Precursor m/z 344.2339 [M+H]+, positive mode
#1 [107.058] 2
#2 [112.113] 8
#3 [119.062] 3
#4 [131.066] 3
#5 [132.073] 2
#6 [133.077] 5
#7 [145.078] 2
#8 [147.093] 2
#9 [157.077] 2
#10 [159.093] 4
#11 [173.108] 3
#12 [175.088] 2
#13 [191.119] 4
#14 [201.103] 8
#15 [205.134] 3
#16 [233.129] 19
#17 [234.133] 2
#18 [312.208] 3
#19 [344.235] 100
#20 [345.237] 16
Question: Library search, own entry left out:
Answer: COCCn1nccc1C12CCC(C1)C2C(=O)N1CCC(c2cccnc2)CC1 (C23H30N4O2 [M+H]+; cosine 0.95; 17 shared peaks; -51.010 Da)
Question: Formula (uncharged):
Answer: C20H29N3O2
Question: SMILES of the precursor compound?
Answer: COCCn1nccc1C12CCC(C1)C2C(=O)N1CCC2(CC1)CC2
Question: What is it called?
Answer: 6-{1-[1-(2-methoxyethyl)-1H-pyrazol-5-yl]bicyclo[2.1.1]hexane-5-carbonyl}-6-azaspiro[2.5]octane
Question: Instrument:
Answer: Bruker timsTOF Pro 2
Question: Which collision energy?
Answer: stepped 20/40/60 eV
Question: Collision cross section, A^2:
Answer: 186.4
